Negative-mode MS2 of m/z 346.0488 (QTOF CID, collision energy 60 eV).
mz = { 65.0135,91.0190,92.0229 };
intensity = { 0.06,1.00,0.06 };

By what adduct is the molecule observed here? [M-H]-. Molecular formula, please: C17H14ClNO5. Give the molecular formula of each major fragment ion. 91.0190 C6H3O-. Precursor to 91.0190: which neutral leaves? C11H10ClNO4. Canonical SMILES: O=C(O)CC(NC(=O)c1cccc2c1OCO2)c1cccc(Cl)c1.
